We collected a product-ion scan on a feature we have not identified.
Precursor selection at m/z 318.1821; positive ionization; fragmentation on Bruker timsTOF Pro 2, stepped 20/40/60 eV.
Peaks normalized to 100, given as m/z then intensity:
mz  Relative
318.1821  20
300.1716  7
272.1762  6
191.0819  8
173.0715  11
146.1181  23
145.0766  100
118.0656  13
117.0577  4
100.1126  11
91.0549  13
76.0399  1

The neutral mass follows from [M+H]+ as 318.1821 - 1.0073 = 317.1748 Da.
Within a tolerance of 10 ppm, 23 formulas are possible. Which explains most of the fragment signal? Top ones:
C8H25FN7O3P +2.4 ppm, 87%
C17H23N3O3 +2.8 ppm, 100%
C15H20FN7 -5.0 ppm, 71%
On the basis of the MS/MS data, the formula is C17H23N3O3 (+2.8 ppm; 8 rings and double bonds).
Working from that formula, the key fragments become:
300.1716 C17H22N3O2+, loss of water (H2O)
272.1762 C16H22N3O+, loss of formic acid (or H2O + CO) (CH2O2)
173.0715 C10H9N2O+, loss of C7H15NO2
146.1181 C7H16NO2+, loss of C10H8N2O
145.0766 C9H9N2+, loss of C8H15NO3
100.1126 C6H14N+, loss of C11H10N2O3
Which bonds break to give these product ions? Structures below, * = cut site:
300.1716 *C(=O)CN(CC(C)(C)C)C(=O)Cc1nn(C)c2ccccc12
272.1762 *CN(CC(C)(C)C)C(=O)Cc1nn(C)c2ccccc12
173.0715 *C(=O)Cc1nn(C)c2ccccc12
146.1181 *N(CC(=O)O)CC(C)(C)C
So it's Cn1nc(CC(=O)N(CC(=O)O)CC(C)(C)C)c2ccccc21, which fits C17H23N3O3.
